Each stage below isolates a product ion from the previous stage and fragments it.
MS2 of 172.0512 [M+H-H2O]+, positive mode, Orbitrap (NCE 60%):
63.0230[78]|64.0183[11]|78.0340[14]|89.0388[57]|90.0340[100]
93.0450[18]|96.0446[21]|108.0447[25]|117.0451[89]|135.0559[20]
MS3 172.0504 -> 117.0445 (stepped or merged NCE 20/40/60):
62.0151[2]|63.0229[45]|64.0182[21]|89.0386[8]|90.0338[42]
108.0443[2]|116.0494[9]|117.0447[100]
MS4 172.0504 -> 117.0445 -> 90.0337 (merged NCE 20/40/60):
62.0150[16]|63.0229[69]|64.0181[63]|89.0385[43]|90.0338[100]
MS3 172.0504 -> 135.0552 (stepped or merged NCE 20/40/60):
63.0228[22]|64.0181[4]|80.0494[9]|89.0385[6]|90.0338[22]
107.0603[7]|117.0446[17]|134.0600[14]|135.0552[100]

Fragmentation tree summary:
C9H6N3O+ -(C2HNO)-> C7H5N2+ -(CHN)-> C6H4N+
Question: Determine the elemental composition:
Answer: C9H7N3O2
Question: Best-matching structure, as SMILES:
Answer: O=C(O)c1cccnc1-n1cccn1
